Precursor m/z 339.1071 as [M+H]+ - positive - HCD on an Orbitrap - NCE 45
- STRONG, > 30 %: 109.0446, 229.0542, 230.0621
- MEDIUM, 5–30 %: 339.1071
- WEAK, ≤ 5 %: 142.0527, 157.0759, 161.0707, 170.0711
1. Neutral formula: C18H15FN4S
2. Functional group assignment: thioether; benzene ring; indole; aryl fluoride
3. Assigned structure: Cn1c(SCc2ccc(F)cc2)nnc1-c1c[nH]c2ccccc12
